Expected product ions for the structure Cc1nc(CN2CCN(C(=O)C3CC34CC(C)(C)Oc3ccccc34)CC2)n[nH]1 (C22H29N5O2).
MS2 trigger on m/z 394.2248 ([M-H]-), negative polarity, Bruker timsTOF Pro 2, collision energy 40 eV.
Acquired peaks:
"m/z","RA"
"180.1261","999"
"299.1747","128"
"213.0919","69"
"187.1143","68"
"394.2322","49"
CCS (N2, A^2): 212.4
